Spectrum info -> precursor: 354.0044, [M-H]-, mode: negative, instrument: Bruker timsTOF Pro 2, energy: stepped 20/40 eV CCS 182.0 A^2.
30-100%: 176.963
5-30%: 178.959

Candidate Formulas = C11H13ClF2N3O2PS (-1.7 ppm), C14H11Cl2N3O4 (-2.8 ppm), C10H12ClF2N5OS2 (-6.5 ppm); 133 CHNOPSFCl formulas within 10 ppm
Formula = C14H11Cl2N3O4
Rdbe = 10
Smiles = O=C(Cn1ncc(Cl)c(Cl)c1=O)Nc1ccc2c(c1)OCCO2
